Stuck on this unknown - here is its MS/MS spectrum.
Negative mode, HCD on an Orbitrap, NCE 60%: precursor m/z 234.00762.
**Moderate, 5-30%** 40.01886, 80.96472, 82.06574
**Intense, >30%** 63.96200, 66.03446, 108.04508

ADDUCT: [M-H]-
FORMULA: C7H9NO6S
SMILES: NC1(C(=O)O)CS(=O)(=O)C2C(C(=O)O)C21
